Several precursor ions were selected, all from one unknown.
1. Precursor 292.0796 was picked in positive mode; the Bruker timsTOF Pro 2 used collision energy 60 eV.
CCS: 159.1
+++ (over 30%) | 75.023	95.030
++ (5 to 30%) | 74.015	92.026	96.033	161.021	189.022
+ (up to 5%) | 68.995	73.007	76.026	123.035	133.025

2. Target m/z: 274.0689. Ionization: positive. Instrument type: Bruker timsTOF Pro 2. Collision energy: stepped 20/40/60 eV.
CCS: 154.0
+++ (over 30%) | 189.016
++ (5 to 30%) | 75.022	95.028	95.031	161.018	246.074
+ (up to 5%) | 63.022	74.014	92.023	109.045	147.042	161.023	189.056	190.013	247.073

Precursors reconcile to 291.0723 from 292.0796 as [M+H]+, 291.0722 from 274.0689 as [M+H-H2O]+.
Question: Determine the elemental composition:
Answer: C12H12F3NO4
Question: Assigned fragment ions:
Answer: from the [M+H]+ precursor, 161.021 C7H4F3O+; 92.026 C6H4O+; 75.023 C6H3+; 74.015 C6H2+; 68.995 CF3+
Question: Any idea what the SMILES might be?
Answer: CC(C(=O)O)N(C)C(=O)c1cccc(OC(F)(F)F)c1
